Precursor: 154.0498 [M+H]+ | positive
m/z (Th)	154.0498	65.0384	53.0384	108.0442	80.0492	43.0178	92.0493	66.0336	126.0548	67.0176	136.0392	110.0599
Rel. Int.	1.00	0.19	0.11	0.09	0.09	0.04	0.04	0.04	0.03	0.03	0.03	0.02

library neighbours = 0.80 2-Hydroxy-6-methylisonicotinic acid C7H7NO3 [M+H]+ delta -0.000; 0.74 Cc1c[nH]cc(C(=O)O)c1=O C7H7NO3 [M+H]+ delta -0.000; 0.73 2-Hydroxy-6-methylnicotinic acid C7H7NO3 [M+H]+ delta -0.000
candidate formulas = C7H7NO3 (-0.5 ppm), C5H9F2NS (+1.0 ppm)
formula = C7H7NO3
fragments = 126.0548 C6H8NO2+; 108.0442 C6H6NO+; 92.0493 C6H6N+; 80.0492 C5H6N+; 66.0336 C4H4N+
neutral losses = CO (carbon monoxide) to 126.0548; CH2O2 (formic acid (or H2O + CO)) to 108.0442
smiles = Cc1cc(=O)[nH]cc1C(=O)O
name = 4-methyl-6-oxo-1,6-dihydropyridine-3-carboxylic acid
instrument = Orbitrap ID-X
collision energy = NCE 20/45/60 merged
